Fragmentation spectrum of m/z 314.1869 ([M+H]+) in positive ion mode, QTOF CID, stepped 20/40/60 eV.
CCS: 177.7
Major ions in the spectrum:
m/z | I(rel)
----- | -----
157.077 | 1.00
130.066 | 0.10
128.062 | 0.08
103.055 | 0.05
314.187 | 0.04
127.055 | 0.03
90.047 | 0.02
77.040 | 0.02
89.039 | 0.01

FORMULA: C18H23N3O2
SMILES: c1cnn(-c2ccc(CN3CCOC4(CCCOC4)C3)cc2)c1
NAME: 4-{[4-(1H-pyrazol-1-yl)phenyl]methyl}-1,8-dioxa-4-azaspiro[5.5]undecane
